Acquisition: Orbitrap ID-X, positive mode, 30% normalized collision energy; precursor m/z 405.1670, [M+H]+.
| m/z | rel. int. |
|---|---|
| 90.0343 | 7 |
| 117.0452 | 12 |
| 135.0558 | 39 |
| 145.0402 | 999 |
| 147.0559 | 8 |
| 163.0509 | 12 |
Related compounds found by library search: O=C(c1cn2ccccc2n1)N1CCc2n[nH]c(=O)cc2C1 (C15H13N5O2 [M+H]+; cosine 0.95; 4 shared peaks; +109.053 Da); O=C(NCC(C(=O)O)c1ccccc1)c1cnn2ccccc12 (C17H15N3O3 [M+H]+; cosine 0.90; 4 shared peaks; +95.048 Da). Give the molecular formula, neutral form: C21H20N6O3. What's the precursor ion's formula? C21H21N6O3+. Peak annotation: 135.0558 C7H7N2O+. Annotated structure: O=C1COCC(CC2CN(C(=O)c3cccc(-n4cnnn4)c3)c3ccccc32)N1.
